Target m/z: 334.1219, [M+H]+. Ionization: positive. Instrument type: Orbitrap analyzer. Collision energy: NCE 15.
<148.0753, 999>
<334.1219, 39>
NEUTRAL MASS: 333.1147
FORMULA: C16H19N3O3S
PRECURSOR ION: C16H20N3O3S+
SMILES: CCOC(=O)c1sc(NC(=O)c2ccc(N(C)C)cc2)nc1C
